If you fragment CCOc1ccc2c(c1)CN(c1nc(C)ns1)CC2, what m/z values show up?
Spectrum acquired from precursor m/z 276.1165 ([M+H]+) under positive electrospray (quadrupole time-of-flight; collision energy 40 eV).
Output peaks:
high, over 30% at m/z 175.087, 148.076, 133.066, 128.028, 121.066.
mid, 5 to 30% at m/z 208.080, 176.108, 165.037, 158.061, 151.022, 149.096, 146.060, 133.053, 105.071, 103.055, 101.017, 91.055, 87.002, 74.006.
Ion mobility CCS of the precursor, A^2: 167.3
